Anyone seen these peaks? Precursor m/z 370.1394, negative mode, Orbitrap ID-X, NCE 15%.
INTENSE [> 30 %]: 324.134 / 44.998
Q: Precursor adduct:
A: [M+HCOO]-
Q: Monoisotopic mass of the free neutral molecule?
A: 325.1426
Q: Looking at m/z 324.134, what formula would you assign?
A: C18H18N3O3-
Q: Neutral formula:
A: C18H19N3O3
Q: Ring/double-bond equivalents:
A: 11
Q: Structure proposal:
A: CNC(=O)c1cc(C(=O)NC2CC2)cn(Cc2ccccc2)c1=O
